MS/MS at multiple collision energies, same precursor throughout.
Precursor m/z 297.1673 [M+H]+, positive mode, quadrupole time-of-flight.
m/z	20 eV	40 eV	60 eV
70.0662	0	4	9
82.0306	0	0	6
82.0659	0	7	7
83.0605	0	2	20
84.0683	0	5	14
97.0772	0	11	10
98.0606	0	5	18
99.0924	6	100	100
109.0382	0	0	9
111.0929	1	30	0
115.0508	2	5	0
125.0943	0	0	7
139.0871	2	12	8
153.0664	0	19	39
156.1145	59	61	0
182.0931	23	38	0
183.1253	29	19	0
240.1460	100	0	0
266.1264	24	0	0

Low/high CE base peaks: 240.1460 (C10H18N5O2+) / 99.0924 (C5H11N2+).
FORMULA: C12H20N6O3
SMILES: CNC(=O)NCC(=O)N1CCN(Cc2noc(C)n2)CC1
